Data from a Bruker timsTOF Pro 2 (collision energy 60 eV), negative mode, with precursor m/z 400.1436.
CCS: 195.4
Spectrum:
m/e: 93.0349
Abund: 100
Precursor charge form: [M-H]-. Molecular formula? C21H24ClN3O3. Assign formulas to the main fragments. 93.0349 C6H5O-. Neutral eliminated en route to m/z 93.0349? C15H18ClN3O2. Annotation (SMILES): CC(NC(=O)COc1ccccc1)C(=O)N1CCN(c2cccc(Cl)c2)CC1. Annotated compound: N-{1-[4-(3-chlorophenyl)piperazin-1-yl]-1-oxopropan-2-yl}-2-phenoxyacetamide.
